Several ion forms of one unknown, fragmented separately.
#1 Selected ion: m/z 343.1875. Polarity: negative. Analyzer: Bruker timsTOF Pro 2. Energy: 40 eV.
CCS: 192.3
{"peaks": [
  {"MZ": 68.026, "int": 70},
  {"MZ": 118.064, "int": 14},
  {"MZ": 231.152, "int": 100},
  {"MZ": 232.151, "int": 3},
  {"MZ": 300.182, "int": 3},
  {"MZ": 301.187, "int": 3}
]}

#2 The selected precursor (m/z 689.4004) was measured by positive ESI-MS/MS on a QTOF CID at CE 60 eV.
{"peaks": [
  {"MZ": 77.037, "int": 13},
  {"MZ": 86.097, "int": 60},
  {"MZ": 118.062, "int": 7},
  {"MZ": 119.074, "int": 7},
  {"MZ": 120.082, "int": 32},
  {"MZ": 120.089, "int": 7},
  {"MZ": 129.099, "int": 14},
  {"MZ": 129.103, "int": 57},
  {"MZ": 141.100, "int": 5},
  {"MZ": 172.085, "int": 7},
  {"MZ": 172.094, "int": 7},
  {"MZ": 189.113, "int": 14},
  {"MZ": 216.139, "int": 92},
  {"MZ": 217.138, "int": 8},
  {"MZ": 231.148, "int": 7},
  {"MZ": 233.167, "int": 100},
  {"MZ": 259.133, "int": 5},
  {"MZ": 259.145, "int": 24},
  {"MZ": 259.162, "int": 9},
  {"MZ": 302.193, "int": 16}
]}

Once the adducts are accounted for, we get 344.1948 from 343.1875 as [M-H]-; 344.1966 from 689.4004 as [2M+H]+.
Identify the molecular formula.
C17H24N6O2
What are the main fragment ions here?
from the [2M+H]+ precursor, 233.167 C14H21N2O+; 216.139 C14H18NO+; 129.103 C6H13N2O+; 120.082 C8H10N+; 86.097 C5H12N+
Please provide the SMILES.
CC(C)CC(NC(N)=O)C(=O)NCc1ccc(Cn2cncn2)cc1
